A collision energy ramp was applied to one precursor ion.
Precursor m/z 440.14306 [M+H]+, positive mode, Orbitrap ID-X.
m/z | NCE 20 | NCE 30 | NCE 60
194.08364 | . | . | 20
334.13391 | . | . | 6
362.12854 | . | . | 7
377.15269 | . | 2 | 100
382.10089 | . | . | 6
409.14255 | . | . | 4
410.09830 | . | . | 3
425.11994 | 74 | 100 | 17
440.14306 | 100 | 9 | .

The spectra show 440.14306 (C26H22N3O2S+) as the strongest signal at low energy, with 377.15269 (C25H19N3O+) taking its place at high energy.
Fragmentation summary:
425.11994 C25H19N3O2S+; 377.15269 C25H19N3O+; 194.08364 C13H10N2+
Candidate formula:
C26H21N3O2S
Compound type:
Azoles / Imidazoles
Canonical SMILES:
COc1ccc2cc(-c3nc(-c4ccc([S+](C)[O-])cc4)[nH]c3-c3ccncc3)ccc2c1
